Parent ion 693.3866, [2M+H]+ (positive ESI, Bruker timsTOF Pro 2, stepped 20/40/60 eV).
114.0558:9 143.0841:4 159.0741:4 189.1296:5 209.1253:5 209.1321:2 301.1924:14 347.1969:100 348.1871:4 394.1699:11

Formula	C19H26N2O4
Fragments	347.1969 C19H27N2O4+; 301.1924 C18H25N2O2+; 143.0841 C11H11+; 114.0558 C5H8NO2+
Smiles	Cc1ccccc1C1(CNC(=O)C2CCC(C(=O)O)N2)CCOCC1
Name	(2S,5R)-5-({[4-(2-methylphenyl)oxan-4-yl]methyl}carbamoyl)pyrrolidine-2-carboxylic acid
